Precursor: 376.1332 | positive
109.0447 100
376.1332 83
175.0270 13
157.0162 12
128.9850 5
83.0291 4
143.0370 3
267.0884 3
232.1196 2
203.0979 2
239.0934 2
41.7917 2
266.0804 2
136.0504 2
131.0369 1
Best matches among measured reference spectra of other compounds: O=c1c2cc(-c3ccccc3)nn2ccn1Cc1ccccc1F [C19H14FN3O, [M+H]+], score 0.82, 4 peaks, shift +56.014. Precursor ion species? [M+H]+. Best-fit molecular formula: C18H19ClFN5O. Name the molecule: 4-chloro-1-ethyl-N-[1-(3-fluorobenzyl)-3,5-dimethyl-1H-pyrazol-4-yl]-1H-pyrazole-3-carboxamide. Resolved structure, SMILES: CCn1cc(Cl)c(C(=O)Nc2c(C)nn(Cc3cccc(F)c3)c2C)n1. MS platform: Orbitrap ID-X. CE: merged NCE 20/45/60.
